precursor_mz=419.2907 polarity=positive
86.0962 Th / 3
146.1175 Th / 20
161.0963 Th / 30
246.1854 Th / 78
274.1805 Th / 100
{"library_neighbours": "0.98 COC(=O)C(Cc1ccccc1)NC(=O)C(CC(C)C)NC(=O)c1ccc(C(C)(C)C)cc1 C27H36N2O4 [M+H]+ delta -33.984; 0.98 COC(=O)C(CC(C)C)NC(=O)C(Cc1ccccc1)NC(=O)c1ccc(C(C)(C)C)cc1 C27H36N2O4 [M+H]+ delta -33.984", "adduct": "[M+H]+", "formula": "C24H38N2O4", "smiles": "COC(=O)C(CC(C)C)NC(=O)C(CC(C)C)NC(=O)c1ccc(C(C)(C)C)cc1", "name": "methyl N-((4-tert-butylphenyl)carbonyl)leucylleucinate", "instrument": "Orbitrap ID-X", "collision_energy": "NCE 20%"}
